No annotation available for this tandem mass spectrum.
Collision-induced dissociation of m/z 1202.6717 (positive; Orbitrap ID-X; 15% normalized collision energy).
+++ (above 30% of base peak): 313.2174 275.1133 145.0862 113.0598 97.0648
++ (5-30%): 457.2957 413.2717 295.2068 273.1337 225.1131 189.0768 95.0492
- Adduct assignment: [M+NH4]+
- Assigned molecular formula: C60H96O23
- Connectivity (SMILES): CC=C(C)C(=O)OC1CC2C(CC=C3CC(OC4CC(OC)C(OC5CC(OC)C(OC6OC(C)C(OC7CC(OC)C(OC8OC(CO)C(O)C(O)C8O)C(C)O7)C(OC)C6O)C(C)O5)C(C)O4)CCC32C)C2(O)CCC(C(C)=O)C12C
- What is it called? Hoodigoside G
